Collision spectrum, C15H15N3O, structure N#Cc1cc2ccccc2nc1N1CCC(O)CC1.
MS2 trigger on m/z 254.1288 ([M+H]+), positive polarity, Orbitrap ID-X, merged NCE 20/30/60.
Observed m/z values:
55.054	16	C4H7+
128.049	12	C9H6N+
146.060	7
153.044	23	C10H5N2+
155.060	20	C10H7N2+
171.055	22
181.076	6	C12H9N2+
182.071	60	C11H8N3+
194.071	6	C12H8N3+
208.087	28	C13H10N3+
236.118	90	C15H14N3+
254.129	100	C15H16N3O+
